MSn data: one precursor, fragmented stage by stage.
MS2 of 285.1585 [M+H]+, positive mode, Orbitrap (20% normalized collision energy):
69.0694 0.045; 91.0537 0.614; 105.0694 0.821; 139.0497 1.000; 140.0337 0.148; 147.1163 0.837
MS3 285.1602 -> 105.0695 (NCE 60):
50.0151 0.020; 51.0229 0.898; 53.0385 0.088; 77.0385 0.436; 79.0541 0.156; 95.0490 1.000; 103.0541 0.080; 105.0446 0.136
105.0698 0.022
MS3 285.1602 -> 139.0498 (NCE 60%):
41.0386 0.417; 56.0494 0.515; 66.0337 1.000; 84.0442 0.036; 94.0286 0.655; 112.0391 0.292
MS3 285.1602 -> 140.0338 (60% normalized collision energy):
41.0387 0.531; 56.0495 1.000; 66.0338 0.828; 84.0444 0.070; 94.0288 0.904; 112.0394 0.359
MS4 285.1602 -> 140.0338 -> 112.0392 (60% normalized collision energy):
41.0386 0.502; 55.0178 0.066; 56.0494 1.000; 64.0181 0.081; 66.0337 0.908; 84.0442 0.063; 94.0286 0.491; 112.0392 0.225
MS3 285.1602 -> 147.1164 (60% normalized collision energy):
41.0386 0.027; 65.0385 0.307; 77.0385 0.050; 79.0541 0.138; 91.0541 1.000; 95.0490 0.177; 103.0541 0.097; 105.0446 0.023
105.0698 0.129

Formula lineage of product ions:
C17H21N2O2+ -(C11H14)-> C6H7N2O2+
C17H21N2O2+ -(C6H6N2O2)-> C11H15+
formula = C17H20N2O2
smiles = CC(C)(C)C(NC(=O)c1cccc(=O)[nH]1)c1ccccc1
